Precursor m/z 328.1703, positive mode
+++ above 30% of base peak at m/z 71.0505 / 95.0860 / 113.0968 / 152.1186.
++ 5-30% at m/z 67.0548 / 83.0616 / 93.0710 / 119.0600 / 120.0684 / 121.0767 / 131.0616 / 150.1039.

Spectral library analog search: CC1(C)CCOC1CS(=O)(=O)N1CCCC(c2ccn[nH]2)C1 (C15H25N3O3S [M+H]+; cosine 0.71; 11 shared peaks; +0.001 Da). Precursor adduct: [M+H]+. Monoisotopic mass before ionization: 327.1617. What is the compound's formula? C15H25N3O3S. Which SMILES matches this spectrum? O=S(=O)(CCC1CCCOC1)N1CCCC(c2ccn[nH]2)C1. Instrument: Bruker timsTOF Pro 2. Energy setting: 40 eV. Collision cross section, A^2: 176.3.
